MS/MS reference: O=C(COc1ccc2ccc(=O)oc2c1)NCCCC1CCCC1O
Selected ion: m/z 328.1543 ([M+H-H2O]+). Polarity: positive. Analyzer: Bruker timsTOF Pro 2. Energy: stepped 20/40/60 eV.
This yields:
above 30% of base peak at m/z 109.101, 163.040, 175.040, 220.061, 328.155.
5-30% at m/z 67.054, 89.039, 203.035.
